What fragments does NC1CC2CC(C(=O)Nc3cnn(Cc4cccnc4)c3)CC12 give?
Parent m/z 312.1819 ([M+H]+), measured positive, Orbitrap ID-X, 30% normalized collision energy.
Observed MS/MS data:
- 67.0539,3 (C5H7+)
- 92.0491,19 (C6H6N+)
- 93.0695,9 (C7H9+)
- 95.0851,38 (C7H11+)
- 121.0644,13 (C8H9O+)
- 173.0818,10 (C9H9N4+)
- 175.0975,8 (C9H11N4+)
- 183.0551,4 (C11H7N2O+)
- 201.0766,23 (C10H9N4O+)
- 243.0517,2
- 295.1553,100 (C17H19N4O+)
